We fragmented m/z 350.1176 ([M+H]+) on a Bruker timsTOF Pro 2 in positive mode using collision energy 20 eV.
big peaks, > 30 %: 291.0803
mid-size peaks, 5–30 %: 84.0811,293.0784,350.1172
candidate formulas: C16H19N3O4S (+2.0 ppm), C11H14F3N7O3 (-2.0 ppm), C11H26Cl2N3O3P (+4.1 ppm); 86 CHNOPSFCl formulas within 10 ppm
formula: C16H19N3O4S
fragments: 291.0803 C14H15N2O3S+, 84.0811 C5H10N+
rdbe: 9
smiles: CNC(=O)C1CCCCN1S(=O)(=O)c1ccccc1-c1ccno1
